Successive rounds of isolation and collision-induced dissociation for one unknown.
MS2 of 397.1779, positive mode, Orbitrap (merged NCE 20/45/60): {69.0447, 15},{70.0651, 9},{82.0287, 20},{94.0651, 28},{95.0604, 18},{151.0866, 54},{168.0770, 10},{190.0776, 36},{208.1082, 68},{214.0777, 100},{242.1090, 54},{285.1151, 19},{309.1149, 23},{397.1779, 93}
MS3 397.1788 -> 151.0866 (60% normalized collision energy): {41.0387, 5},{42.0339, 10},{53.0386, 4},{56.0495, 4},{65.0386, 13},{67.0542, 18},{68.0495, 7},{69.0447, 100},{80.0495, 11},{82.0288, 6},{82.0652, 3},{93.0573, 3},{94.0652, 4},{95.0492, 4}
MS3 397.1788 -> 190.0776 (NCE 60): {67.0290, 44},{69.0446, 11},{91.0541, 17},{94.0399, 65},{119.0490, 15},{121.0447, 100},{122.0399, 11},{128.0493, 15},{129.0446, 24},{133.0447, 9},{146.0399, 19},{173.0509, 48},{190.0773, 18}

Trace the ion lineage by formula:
C20H22FN6O2+ -(C10H13N3O2)-> C10H9FN3+
Adduct: [M+H]+
Formula: C20H21FN6O2
Smiles: N(c1nccc(-c2ccccc2F)n1)C1CCN(c2cc(=O)n(C)c(=O)n2C)C1
